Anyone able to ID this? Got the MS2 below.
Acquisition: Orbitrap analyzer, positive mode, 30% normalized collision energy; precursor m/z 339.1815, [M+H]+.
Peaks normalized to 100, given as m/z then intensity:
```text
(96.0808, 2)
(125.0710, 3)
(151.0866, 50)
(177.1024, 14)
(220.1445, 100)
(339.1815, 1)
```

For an [M+H]+ ion, the uncharged species has mass 339.1815 - 1.0073 = 338.1742 Da.
5 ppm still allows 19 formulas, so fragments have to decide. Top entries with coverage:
C19H22N4O2 -0.2 ppm, 100%
C9H20F2N10O2 +1.0 ppm, 100%
C14H23ClN8 +2.4 ppm, 98%
C16H23FN4O3 -3.5 ppm, 100%
C12H19FN10O +4.4 ppm, 100%
Coverage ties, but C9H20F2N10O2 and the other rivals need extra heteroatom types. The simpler C19H22N4O2 is right (-0.2 ppm; RDBE 11).
Here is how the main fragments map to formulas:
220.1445 C12H18N3O+, loss of C7H5NO
177.1024 C10H13N2O+, loss of C9H10N2O
151.0866 C8H11N2O+, loss of C11H12N2O
125.0710 C6H9N2O+, loss of C13H14N2O
Substructure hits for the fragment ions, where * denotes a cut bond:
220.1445 *C(C)N1CCN(c2cc(OC)ccn2)CC1
177.1024 *CCN(CC*)c1cc(OC)ccn1
125.0710 *N(*)c1cc(OC)ccn1
Answer: C19H22N4O2, COc1ccnc(N2CCN(C(C)c3nc4ccccc4o3)CC2)c1
